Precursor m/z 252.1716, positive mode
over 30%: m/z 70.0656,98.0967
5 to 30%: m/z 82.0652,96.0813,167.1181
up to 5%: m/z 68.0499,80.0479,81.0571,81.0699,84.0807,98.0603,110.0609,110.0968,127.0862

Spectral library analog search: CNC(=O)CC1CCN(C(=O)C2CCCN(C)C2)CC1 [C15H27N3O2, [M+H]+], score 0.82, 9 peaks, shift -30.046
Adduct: [M+H]+
Formula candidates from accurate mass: C10H22FN3O3 (-0.8 ppm), C12H26ClNO2 (-3.5 ppm), C13H21N3O2 (+3.8 ppm), C8H22ClN7 (+7.2 ppm); 6 CHNOPSFCl formulas within 10 ppm
What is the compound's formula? C13H21N3O2
Which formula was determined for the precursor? C13H22N3O2+
What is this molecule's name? N-cyclopropyl-2-{cyclopropyl[(cyclopropylcarbamoyl)methyl]amino}acetamide
Enter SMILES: C(=O)(CN(CC(=O)NC1CC1)C1CC1)NC1CC1
Instrument: Bruker timsTOF Pro 2
Collision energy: 40 eV
Collision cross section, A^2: 163.5
